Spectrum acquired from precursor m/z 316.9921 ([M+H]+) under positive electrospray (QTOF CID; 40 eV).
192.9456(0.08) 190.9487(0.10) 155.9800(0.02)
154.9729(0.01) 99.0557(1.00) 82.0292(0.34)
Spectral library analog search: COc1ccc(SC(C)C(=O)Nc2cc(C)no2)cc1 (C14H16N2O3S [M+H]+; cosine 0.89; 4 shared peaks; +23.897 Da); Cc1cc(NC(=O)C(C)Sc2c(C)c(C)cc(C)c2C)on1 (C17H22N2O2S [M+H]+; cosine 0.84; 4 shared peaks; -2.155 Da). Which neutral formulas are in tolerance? C12H10Cl2N2O2S (+2.6 ppm), C9H3F6N2O2P (+3.8 ppm), C10H8N2O6S2 (+7.7 ppm); 89 CHNOPSFCl formulas within 10 ppm. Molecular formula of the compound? C12H10Cl2N2O2S. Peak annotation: 190.9487 C7H5Cl2S+, 99.0557 C4H7N2O+, 82.0292 C4H4NO+. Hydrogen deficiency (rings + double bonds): 8. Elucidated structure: Cc1cc(NC(=O)CSc2c(Cl)cccc2Cl)on1.
